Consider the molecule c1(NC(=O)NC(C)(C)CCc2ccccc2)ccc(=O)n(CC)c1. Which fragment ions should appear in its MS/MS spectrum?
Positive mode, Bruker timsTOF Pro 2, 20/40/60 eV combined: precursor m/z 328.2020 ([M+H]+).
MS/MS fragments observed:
m/z, интенсивность, отнесение
328.202, 54.9, C19H26N3O2+
165.067, 100.0, C8H9N2O2+
139.087, 10.3, C7H11N2O+
137.035, 58.3, C6H5N2O2+
119.025, 38.7, C6H3N2O+
111.056, 9.1, C5H7N2O+
93.045, 9.8, C5H5N2+
91.029, 4.1, C5H3N2+
Collision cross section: 183.3
